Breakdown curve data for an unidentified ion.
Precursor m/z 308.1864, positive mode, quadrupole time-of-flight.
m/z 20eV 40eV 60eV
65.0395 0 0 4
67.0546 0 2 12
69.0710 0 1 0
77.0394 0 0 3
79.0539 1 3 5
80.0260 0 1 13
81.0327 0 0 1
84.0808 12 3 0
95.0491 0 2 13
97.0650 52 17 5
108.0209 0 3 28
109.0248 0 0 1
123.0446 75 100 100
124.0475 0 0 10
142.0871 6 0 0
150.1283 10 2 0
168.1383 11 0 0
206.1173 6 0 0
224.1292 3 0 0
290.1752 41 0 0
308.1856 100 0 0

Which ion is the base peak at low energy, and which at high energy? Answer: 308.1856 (C17H26NO4+) and 123.0446 (C7H7O2+), respectively.
ADDUCT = [M+H]+
FRAGMENTS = 290.1752 C17H24NO3+, 168.1383 C10H18NO+, 150.1283 C10H16N+, 123.0446 C7H7O2+, 108.0209 C6H4O2+, 97.0650 C6H9O+, 95.0491 C6H7O+, 84.0808 C5H10N+
FORMULA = C17H25NO4
SMILES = CCc1occc1C(=O)N1CC(C)(C)OC2(CCCOC2)C1
